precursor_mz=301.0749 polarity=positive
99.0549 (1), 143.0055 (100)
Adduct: [M+H]+
Neutral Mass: 300.0677
Formula: C13H14ClFN2O3
Precursor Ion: C13H15ClFN2O3+
Groups: carboxylic acid, lactam, tertiary amine, benzene ring, piperazine, aryl fluoride, aryl chloride
Smiles: O=C(O)CC1C(=O)NCCN1Cc1ccc(F)cc1Cl
Instrument: Orbitrap ID-X
Collision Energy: 60% (normalized)
